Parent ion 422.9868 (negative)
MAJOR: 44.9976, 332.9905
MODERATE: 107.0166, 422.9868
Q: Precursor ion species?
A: [M+HCOO]-
Q: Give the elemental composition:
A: C12H12FIN2O3
Q: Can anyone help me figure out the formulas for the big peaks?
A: 332.9905 C11H11FIN2O-, 44.9976 CHO2-
Q: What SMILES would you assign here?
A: CC(=O)NCC1CN(c2ccc(I)c(F)c2)C(=O)O1
Q: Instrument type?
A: Orbitrap ID-X
Q: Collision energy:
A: NCE 15
